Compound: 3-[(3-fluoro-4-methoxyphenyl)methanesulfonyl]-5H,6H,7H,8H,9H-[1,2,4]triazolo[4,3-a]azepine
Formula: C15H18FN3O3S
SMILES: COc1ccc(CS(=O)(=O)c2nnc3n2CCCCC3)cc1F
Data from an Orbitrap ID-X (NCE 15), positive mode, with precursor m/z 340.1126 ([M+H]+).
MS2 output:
mz,intensity
139.055,326
244.124,96
245.132,79
276.151,999
340.112,98
